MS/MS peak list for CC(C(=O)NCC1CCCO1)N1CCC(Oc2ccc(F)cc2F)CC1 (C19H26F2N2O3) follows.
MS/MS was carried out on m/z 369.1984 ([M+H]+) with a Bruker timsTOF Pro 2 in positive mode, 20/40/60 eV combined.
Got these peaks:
ABUNDANT: [240.1205; 369.1994]
LESS ABUNDANT: [96.0814; 110.0971; 111.1050]
LOW ABUNDANCE: [69.0584]
CCS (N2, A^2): 192.6
